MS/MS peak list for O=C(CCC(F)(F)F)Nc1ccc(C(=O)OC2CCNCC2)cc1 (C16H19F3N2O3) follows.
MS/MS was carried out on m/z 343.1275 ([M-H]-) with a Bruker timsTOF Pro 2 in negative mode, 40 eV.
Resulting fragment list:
# > 30 %
255.115	283.110	154.030	176.052	229.098	156.046	172.040
# 5–30 %
146.025	200.035	220.043	219.113	126.035
Ion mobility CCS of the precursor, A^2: 188.1
